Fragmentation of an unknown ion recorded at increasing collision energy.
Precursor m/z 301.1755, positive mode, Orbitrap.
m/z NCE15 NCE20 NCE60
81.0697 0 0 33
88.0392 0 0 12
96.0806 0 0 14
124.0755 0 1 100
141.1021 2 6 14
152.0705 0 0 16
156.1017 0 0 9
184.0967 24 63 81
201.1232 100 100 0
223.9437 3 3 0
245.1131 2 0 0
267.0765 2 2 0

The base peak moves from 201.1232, C9H17N2O3+, at the lowest energy to 124.0755, C7H10NO+, at the highest.
1. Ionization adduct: [M+H]+
2. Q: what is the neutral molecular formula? C14H24N2O5
3. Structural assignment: COC(=O)C(CC1CCCNC1=O)NC(=O)OC(C)(C)C
